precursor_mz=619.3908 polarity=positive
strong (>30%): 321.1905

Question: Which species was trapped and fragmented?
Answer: [2M+Na]+
Question: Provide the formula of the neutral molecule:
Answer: C14H26N4O3
Question: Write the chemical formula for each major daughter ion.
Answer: 321.1905 C14H26N4NaO3+
Question: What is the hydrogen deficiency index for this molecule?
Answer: 4
Question: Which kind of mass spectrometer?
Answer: Bruker timsTOF Pro 2
Question: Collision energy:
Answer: 60 eV
Question: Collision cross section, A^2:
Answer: 242.2
